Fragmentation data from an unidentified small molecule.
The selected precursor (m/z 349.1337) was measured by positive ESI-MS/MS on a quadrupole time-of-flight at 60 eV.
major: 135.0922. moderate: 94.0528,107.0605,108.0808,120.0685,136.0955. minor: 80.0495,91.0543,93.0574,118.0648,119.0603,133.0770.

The [M+H]+ assignment implies a neutral mass of 349.1337 - 1.0073 = 348.1264 Da.
Mass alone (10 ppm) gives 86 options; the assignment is C16H20N4O3S, error +2.3 ppm, RDBE 9.
Given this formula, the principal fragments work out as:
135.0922 C8H11N2+, loss of C8H10N2O3S
120.0685 C7H8N2+, loss of C9H13N2O3S
118.0648 C8H8N+, loss of C8H13N3O3S
107.0605 C6H7N2+, loss of C10H14N2O3S
94.0528 C5H6N2+, loss of C11H15N2O3S
Give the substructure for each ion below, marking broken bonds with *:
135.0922 *Cc1cn2c(n1)CCCC2
120.0685 *c1cn2c(n1)CCCC2
Name: 3-[({5H,6H,7H,8H-imidazo[1,2-a]pyridin-2-yl}methyl)(methyl)sulfamoyl]benzamide; Formula: C16H20N4O3S; SMILES: CN(Cc1cn2c(n1)CCCC2)S(=O)(=O)c1cccc(C(N)=O)c1
